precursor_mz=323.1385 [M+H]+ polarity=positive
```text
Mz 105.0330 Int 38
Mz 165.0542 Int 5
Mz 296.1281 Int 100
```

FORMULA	C19H18N2O3
FRAGMENTS	296.1281 C18H18NO3+, 105.0330 C7H5O+
DIAGNOSTIC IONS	105.0330 = benzoyl
SMILES	COc1cc2c(cc1OC)C(C#N)N(C(=O)c1ccccc1)CC2
INSTRUMENT	Orbitrap ID-X
COLLISION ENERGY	NCE 20%
